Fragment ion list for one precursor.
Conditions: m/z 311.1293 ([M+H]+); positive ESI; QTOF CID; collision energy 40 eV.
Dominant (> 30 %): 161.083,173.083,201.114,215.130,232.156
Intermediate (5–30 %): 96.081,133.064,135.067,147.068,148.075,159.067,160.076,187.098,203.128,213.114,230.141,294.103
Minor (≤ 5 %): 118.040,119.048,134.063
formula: C12H18N6O2S
smiles: N1(c2ncnc3[nH]ccc23)CCCC(CNS(N)(=O)=O)C1
